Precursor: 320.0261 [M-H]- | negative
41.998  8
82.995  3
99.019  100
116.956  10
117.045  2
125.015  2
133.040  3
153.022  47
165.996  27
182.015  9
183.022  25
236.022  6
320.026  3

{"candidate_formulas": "C11H16Cl2F3NS (+0.4 ppm), C12H8FN5O3S (+0.6 ppm), C14H12ClN3O2S (-1.6 ppm), C11H15NO6S2 (-2.2 ppm); 39 CHNOPSFCl formulas within 5 ppm", "formula": "C14H12ClN3O2S", "fragments": "236.022 C10H7ClN3O2-, 165.996 C7H4NO2S-, 153.022 C7H6ClN2-, 99.019 C3H3N2O2-, 41.998 CNO-", "smiles": "O=C(CNC(=O)c1cccs1)NN=Cc1cccc(Cl)c1", "instrument": "Orbitrap ID-X", "collision_energy": "NCE 30"}
